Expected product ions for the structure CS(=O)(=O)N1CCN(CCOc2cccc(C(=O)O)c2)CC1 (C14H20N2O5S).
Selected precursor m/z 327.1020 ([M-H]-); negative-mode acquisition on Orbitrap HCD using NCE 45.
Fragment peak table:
intense, above 30% of base peak	63.962 [O2S-] / 78.985 [CH3O2S-]
moderate, 5-30%	76.970 [CHO2S-] / 93.034 [C6H5O-] / 120.012 [C3H6NO2S-]
